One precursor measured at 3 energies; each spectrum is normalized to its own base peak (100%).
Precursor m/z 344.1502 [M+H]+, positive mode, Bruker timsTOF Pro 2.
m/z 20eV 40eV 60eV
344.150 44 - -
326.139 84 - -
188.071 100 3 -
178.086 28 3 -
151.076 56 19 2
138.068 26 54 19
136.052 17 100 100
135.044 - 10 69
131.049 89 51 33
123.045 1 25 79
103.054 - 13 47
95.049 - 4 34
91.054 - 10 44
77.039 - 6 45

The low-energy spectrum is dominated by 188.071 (C11H10NO2+), the high-energy spectrum by 136.052 (C8H8O2+).
Fragments: 326.139 C19H20NO4+; 188.071 C11H10NO2+; 178.086 C10H12NO2+; 151.076 C9H11O2+; 138.068 C8H10O2+; 136.052 C8H8O2+; 135.044 C8H7O2+; 131.049 C9H7O+
Formula: C19H21NO5
Smiles: COc1cc(C)ccc1OCC(=O)NCCc1ccc(C(=O)O)cc1
